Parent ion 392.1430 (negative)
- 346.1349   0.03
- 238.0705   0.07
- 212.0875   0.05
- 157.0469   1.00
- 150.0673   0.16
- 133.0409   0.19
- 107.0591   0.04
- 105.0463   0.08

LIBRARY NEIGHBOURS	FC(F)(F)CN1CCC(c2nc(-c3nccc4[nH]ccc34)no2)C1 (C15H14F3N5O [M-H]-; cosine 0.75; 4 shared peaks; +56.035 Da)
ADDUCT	[M+HCOO]-
NEUTRAL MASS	347.1445
FORMULA	C18H19F2N3O2
NEUTRAL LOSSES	CH2O2 (formic acid from the adduct) to 346.1349
SMILES	O=C(NCc1ccncc1)NC1CCCc2cc(OC(F)F)ccc21
INSTRUMENT	Bruker timsTOF Pro 2
COLLISION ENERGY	40 eV
CCS	194.3
